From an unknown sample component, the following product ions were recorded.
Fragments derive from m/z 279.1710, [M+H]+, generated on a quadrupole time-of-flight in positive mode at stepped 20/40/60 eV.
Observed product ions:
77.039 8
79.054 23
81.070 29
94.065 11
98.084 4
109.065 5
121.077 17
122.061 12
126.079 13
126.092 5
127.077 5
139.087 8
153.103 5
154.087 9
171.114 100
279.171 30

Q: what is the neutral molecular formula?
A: C15H22N2O3
Q: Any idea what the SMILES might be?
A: C1(COC)(c2noc(C3CC3C3CC3)n2)CCOCC1
